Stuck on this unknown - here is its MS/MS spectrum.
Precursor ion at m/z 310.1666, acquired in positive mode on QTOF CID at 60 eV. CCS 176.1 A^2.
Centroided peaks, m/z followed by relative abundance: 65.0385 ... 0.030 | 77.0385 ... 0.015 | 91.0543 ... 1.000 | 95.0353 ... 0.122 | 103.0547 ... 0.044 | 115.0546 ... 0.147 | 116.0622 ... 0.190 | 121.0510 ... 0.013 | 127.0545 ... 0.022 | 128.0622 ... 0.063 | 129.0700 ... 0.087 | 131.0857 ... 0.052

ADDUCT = [M+H]+
FORMULA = C17H19N5O
GROUPS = methoxy, aniline nitrogen, benzene ring, pyrimidine
SMILES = COCc1cc(NCC2CC2c2ccccc2)n2ncnc2n1
